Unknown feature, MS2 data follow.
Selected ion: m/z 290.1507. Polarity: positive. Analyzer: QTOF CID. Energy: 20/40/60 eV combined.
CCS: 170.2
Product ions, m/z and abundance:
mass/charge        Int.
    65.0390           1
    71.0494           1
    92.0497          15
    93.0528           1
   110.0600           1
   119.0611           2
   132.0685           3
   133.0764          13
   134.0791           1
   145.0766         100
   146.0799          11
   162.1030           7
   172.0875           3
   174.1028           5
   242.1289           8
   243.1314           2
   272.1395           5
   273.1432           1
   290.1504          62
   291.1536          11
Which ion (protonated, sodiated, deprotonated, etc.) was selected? [M+H]+
Elemental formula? C15H19N3O3
Canonical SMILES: C(Cc1nc2ccccc2[nH]1)NC(=O)C1(O)CCOCC1
